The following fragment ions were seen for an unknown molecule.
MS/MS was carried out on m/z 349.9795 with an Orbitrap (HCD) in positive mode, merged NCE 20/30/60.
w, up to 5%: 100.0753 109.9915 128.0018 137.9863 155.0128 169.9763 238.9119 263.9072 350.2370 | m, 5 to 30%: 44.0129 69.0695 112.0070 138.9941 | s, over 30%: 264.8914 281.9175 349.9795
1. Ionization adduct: [M+H]+
2. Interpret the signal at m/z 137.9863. C7H3ClO+
3. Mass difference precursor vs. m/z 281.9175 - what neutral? C5H8
4. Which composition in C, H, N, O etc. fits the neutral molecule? C12H13ClINO
5. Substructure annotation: amide; benzene ring; aryl chloride
6. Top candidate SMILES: O=C(NC1CCCC1)c1cc(I)ccc1Cl
